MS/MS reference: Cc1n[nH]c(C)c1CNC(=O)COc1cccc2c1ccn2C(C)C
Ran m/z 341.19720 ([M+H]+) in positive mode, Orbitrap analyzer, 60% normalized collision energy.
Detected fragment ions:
strong (>30%): 109.07557 [C6H9N2+]
medium (5-30%): 97.07561 [C5H9N2+] 68.04908
weak (<5%): 146.05962 [C9H8NO+] 124.08649 [C6H10N3+] 160.07533 [C10H10NO+] 118.06469 [C8H8N+] 188.10666 [C12H14NO+]
